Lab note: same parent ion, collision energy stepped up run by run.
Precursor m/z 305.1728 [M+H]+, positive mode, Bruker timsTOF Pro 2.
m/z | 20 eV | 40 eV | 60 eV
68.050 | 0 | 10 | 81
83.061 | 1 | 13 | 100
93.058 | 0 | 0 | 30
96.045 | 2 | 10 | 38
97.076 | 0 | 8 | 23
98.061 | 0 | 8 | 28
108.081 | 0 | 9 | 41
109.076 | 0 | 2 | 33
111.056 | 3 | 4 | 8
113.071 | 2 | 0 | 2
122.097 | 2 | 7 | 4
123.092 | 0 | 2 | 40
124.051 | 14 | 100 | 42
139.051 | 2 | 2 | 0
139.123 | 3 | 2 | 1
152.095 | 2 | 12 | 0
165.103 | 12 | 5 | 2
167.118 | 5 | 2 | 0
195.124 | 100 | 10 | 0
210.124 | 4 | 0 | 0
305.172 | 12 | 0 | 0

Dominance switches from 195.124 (C9H15N4O+) to 83.061 (C4H7N2+) across the collision energy range.
Annotate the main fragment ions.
195.124 C9H15N4O+; 165.103 C9H13N2O+; 124.051 C5H6N3O+; 123.092 C7H11N2+; 109.076 C6H9N2+; 98.061 C5H8NO+; 97.076 C5H9N2+; 96.045 C5H6NO+
Molecular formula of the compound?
C14H20N6O2
Resolved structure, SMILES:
Cc1c(C(=O)NC(c2nc(C3CC3)no2)C(C)C)nnn1C
